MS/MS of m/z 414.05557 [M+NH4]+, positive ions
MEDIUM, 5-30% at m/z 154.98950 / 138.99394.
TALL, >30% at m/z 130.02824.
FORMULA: C13H17ClN2O6S2
PRECURSOR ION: C13H21ClN3O6S2+
SMILES: CS(=O)(=O)N1CCCN(S(=O)(=O)c2cc(Cl)cc(C(=O)O)c2)CC1
INSTRUMENT: Orbitrap ID-X
COLLISION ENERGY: NCE 60%
